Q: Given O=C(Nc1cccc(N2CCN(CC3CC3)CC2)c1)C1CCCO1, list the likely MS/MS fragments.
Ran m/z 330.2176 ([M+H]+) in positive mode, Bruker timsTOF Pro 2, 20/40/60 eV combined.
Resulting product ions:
135.0921 5 C8H11N2+
178.1342 5 C10H16N3+
205.1340 6 C12H17N2O+
232.1816 4 C14H22N3+
233.1290 28 C13H17N2O2+
276.1715 9 C15H22N3O2+
288.1715 4 C16H22N3O2+
330.2194 100 C19H28N3O2+
